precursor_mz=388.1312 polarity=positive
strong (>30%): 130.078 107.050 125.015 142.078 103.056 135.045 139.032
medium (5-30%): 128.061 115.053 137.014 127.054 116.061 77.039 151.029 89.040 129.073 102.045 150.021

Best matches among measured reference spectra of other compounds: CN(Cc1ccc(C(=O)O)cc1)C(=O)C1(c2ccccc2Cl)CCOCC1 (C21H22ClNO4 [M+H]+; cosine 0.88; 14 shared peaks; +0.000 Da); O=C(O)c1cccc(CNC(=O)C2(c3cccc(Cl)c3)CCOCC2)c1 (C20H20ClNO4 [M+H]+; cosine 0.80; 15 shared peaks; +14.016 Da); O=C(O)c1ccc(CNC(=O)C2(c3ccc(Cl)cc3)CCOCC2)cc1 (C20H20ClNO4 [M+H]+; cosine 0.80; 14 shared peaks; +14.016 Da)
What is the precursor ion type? [M+H]+
Enter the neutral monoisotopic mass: 387.1237
What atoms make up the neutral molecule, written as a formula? C21H22ClNO4
Top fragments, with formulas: 130.078 C10H10+; 125.015 C7H6Cl+; 107.050 C7H7O+
Class-specific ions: 125.015 = chlorobenzyl
Notes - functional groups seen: carboxylic acid; amide; benzene ring; aryl chloride
Structure, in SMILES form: CN(Cc1ccc(C(=O)O)cc1)C(=O)C1(c2cccc(Cl)c2)CCOCC1
Instrument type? Bruker timsTOF Pro 2
Which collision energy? 60 eV
Collision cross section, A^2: 189.8
